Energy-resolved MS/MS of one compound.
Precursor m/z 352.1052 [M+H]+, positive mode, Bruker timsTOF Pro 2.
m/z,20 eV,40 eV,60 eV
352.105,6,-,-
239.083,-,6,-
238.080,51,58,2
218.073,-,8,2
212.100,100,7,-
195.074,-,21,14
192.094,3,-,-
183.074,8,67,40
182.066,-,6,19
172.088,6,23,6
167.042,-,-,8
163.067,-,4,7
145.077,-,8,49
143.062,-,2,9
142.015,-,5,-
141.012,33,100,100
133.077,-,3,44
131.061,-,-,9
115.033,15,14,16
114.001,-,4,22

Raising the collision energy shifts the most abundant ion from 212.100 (C10H12F2N3+) to 141.012 (C5H5N2OS+).
fragments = 212.100 C10H12F2N3+; 195.074 C10H9F2N2+; 183.074 C9H9F2N2+; 141.012 C5H5N2OS+
formula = C15H15F2N5OS
smiles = O=C(NCCc1nc2ccccc2n1C(F)F)Nc1nc(C)cs1
